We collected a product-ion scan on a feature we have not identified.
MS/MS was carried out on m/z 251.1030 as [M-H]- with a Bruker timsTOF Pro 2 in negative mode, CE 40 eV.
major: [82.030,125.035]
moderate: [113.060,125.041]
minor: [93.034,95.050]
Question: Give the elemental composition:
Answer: C12H16N2O4
Question: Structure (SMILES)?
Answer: c1nc(C)c(C(=O)NCC(CC2CC2)C(=O)O)o1
